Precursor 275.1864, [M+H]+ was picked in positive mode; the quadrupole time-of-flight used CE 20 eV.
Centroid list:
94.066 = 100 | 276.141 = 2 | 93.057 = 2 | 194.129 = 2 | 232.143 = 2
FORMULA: C15H22N4O
GROUPS: secondary amine, imidazole
SMILES: Cn1ccc(CNC2CCCOC2c2nccn2C)c1
